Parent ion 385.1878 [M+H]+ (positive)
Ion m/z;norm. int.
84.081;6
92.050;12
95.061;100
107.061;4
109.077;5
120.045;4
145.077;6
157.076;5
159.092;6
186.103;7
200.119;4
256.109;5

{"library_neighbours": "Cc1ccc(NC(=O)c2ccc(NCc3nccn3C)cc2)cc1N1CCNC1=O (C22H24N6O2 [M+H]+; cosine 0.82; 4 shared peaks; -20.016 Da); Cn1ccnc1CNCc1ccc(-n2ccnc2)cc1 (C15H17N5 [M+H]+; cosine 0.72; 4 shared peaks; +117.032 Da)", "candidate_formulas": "C20H24N4O4 (+2.0 ppm), C18H23F3N4O2 (+8.4 ppm), C18H29F4O2P (-9.4 ppm), C15H27ClF6N2 (+10.0 ppm); 85 CHNOPSFCl formulas within 10 ppm", "formula": "C20H24N4O4", "precursor_ion": "C20H25N4O4+", "fragments": "186.103 C11H12N3+; 95.061 C5H7N2+; 92.050 C6H6N+", "rdbe": "11", "smiles": "Cn1cc(CCC(=O)Nc2cccc(C(=O)N3CCCCC3C(=O)O)c2)cn1", "name": "1-{3-[3-(1-methyl-1H-pyrazol-4-yl)propanamido]benzoyl}piperidine-2-carboxylic acid", "instrument": "Bruker timsTOF Pro 2", "collision_energy": "60 eV", "ccs": "186.4"}
